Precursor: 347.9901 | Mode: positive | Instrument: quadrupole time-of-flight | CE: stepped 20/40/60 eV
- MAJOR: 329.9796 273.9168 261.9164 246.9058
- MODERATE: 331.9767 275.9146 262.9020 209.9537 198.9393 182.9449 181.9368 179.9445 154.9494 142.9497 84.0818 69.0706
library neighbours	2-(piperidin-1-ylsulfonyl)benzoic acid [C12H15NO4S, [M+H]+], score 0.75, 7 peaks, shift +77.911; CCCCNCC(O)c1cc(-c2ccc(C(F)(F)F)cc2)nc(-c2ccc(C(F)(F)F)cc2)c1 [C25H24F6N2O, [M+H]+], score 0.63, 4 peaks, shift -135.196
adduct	[M+H]+
neutral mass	346.9827
formula	C12H14BrNO4S
smiles	CC1CCN(S(=O)(=O)c2cc(Br)ccc2C(=O)O)C1
